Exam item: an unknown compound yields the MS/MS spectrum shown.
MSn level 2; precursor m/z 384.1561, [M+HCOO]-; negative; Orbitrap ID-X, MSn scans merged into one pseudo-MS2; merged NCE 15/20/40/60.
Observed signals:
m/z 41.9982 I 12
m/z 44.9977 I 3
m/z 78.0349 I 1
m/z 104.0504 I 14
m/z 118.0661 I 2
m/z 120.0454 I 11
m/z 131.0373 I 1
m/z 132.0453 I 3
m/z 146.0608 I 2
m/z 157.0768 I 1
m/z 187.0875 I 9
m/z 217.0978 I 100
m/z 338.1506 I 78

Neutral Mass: 339.1583
Precursor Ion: C20H22N3O5-
Fragments: 338.1506 C19H20N3O3-, 217.0978 C12H13N2O2-, 187.0875 C11H11N2O-, 132.0453 C8H6NO-, 120.0454 C7H6NO-, 104.0504 C7H6N-, 41.9982 CNO-
Neutral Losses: CH2O2 (formic acid from the adduct) to 338.1506
Diagnostic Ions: 41.9982 = cyanate
Formula: C19H21N3O3
Rdbe: 11
Groups: amide; benzene ring; pyridine
Smiles: C1COCC1NC(=O)C(Cc1cccnc1)NC(=O)c1ccccc1
